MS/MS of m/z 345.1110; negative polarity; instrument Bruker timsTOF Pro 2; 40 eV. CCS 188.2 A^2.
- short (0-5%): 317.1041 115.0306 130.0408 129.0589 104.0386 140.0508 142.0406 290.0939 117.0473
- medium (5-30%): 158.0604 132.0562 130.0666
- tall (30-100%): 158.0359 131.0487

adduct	[M-H]-
neutral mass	346.1178
formula	C18H14N6O2
smiles	Cc1nc(-c2ccco2)ccc1C(=O)Nc1ccc(-n2cnnn2)cc1
